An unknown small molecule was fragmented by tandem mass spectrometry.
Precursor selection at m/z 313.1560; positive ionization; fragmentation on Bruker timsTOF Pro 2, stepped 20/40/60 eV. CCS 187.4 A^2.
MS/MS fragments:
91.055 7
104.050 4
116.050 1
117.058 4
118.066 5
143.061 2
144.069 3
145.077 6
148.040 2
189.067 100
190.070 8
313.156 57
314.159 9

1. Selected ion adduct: [M+H]+
2. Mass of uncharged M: 312.1474
3. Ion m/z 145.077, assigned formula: C9H9N2+
4. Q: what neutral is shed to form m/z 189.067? C8H12O
5. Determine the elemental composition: C18H20N2O3
6. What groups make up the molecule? ester; benzene ring; imidazole
7. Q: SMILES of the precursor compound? CC1(C)C2OCCC2C1OC(=O)c1ccc(-n2ccnc2)cc1
